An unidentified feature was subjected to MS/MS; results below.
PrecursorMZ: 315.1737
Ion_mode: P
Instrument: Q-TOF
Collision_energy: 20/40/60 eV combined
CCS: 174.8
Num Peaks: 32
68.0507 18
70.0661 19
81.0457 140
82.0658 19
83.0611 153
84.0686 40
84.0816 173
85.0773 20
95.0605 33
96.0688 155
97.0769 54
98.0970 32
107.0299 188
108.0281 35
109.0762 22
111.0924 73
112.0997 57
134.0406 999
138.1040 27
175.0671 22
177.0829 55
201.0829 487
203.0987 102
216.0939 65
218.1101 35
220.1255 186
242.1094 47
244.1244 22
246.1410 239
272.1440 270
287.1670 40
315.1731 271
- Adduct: [M+H]+
- Best-fit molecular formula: C16H19FN6
- What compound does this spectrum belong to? 3-{[(3R,4S)-3-(dimethylamino)-4-(1H-1,2,3-triazol-1-yl)pyrrolidin-1-yl]methyl}-2-fluorobenzonitrile
- SMILES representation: CN(C)C1CN(Cc2cccc(C#N)c2F)CC1n1ccnn1
